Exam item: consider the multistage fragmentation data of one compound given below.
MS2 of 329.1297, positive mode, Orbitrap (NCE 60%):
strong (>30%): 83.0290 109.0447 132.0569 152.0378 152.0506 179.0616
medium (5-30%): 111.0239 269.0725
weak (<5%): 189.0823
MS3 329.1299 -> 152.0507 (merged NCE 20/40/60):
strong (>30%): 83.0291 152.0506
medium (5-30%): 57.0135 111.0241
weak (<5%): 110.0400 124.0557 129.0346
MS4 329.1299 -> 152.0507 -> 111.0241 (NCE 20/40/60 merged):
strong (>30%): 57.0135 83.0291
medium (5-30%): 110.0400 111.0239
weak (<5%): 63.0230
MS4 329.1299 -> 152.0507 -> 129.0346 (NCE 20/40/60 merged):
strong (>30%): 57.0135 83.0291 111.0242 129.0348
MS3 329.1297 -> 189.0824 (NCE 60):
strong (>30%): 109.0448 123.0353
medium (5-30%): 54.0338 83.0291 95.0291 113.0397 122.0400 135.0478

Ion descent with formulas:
C18H18FN2O3+ -(C7H8O3)-> C11H10FN2+
Adduct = [M+H]+
Formula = C18H17FN2O3
Smiles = COc1ccc(C2CN(c3nc4ccc(F)cc4o3)CCO2)cc1
